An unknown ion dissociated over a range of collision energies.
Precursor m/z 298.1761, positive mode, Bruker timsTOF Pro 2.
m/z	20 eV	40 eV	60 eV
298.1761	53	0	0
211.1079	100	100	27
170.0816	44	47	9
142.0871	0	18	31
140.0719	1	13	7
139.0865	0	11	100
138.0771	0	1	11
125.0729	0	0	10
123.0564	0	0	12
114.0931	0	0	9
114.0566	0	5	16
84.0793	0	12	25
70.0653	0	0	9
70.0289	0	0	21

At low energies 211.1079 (C10H15N2O3+) dominates the spectrum; 139.0865 (C7H11N2O+) does so at high energies.
{"adduct": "[M+H]+", "fragments": "211.1079 C10H15N2O3+; 170.0816 C8H12NO3+; 142.0871 C7H12NO2+; 140.0719 C7H10NO2+; 139.0865 C7H11N2O+; 123.0564 C6H7N2O+; 114.0566 C5H8NO2+; 84.0793 C5H10N+", "formula": "C14H23N3O4", "smiles": "C(=O)(CCC(=O)N1CCCNC(=O)C1C)N1CCOCC1", "name": "1-[(2S)-2-methyl-3-oxo-1,4-diazepan-1-yl]-4-(morpholin-4-yl)butane-1,4-dione"}
